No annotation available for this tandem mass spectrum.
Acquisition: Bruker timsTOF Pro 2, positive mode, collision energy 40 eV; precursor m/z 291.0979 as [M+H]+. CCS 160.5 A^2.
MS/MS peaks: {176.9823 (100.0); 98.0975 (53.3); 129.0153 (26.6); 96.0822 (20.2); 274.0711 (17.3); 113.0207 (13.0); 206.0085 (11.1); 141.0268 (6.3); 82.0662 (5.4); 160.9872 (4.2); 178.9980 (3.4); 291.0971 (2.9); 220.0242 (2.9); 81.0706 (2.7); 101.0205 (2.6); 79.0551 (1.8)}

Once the [M+H]+ adduct is accounted for, M = 291.0979 - 1.0073 = 290.0906 Da.
Of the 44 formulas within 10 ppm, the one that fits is C12H16F2N2O2S (+2.0 ppm, RDBE 5).
The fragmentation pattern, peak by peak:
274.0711 C12H14F2NO2S+, loss of ammonia (H3N)
176.9823 C6H3F2O2S+, loss of C6H14N2
113.0207 C6H3F2+, loss of C6H14N2O2S
98.0975 C6H12N+, loss of C6H5F2NO2S
96.0822 C6H10N+, loss of C6H7F2NO2S
These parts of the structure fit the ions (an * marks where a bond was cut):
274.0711 *CCC(C*)CCNS(=O)(=O)c1c(F)cccc1F
176.9823 *S(=O)(=O)c1c(F)cccc1F
113.0207 *c1c(F)cccc1F
98.0975 *CCC1CCNC1
Answer: C12H16F2N2O2S, O=S(=O)(NCCC1CCNC1)c1c(F)cccc1F
